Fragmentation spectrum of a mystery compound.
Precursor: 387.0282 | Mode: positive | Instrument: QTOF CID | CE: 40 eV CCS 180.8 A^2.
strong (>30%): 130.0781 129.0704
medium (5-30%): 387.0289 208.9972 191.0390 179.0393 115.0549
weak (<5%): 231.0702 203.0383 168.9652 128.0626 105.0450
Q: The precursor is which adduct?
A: [M+H]+
Q: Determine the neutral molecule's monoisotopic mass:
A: 386.0201
Q: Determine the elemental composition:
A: C17H15BrN4S
Q: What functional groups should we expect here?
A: aniline nitrogen, benzene ring, pyridine, pyrrolidine, aryl bromide
Q: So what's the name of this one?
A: 2-{5-[2-(4-bromophenyl)pyrrolidin-1-yl]-1,3,4-thiadiazol-2-yl}pyridine
Q: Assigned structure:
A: Brc1ccc(C2CCCN2c2nnc(-c3ccccn3)s2)cc1
